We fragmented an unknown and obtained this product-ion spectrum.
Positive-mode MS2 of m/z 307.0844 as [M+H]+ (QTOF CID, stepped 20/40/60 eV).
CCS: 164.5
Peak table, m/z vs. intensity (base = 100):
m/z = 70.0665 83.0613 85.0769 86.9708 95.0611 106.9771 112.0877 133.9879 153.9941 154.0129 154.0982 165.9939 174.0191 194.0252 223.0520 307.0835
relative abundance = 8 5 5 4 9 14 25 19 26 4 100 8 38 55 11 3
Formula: C11H13F3N4OS
Smiles: N(Cc1noc(C)n1)C(CC)c1nc(C(F)(F)F)cs1
